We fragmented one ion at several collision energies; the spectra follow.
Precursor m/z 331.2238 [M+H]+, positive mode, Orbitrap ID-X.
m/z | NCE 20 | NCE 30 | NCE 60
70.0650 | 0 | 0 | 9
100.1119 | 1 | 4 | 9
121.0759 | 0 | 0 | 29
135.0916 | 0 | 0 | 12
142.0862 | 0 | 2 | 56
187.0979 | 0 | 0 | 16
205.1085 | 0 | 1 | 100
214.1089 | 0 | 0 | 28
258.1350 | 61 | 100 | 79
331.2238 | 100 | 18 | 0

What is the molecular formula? C17H26N6O. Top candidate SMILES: CCN(CC)CCNC(=O)c1cc(N2CCCC2)n2nccc2n1. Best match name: N-[2-(DIETHYLAMINO)ETHYL]-7-(PYRROLIDIN-1-YL)PYRAZOLO[1,5-A]PYRIMIDINE-5-CARBOXAMIDE.
